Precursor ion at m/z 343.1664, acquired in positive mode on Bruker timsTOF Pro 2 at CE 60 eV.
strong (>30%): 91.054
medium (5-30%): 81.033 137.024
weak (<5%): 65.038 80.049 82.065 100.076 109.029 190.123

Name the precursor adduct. [M+H]+
Top-ranked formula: C19H22N2O4
Give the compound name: N-{[(2R,4R)-1-benzyl-4-hydroxypyrrolidin-2-yl]methyl}-2,4-dihydroxybenzamide
Compound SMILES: O=C(NCC1CC(O)CN1Cc1ccccc1)c1ccc(O)cc1O
